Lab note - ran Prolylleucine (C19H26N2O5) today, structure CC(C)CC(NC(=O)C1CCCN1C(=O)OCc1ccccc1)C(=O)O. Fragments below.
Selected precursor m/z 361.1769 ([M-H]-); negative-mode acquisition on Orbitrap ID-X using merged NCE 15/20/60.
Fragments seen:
minor (below 5%):
152.0591 [C7H8N2O2-] 82.0659 [C5H8N-] 112.0766 [C6H10NO-]
intermediate (5-30%):
209.1293 [C11H17N2O2-] 361.1750 [C19H25N2O5-] 140.0716 [C7H10NO2-] 41.9982 [CNO-]
dominant (above 30% of base peak):
253.1184 [C12H17N2O4-] 139.0513 [C6H7N2O2-]
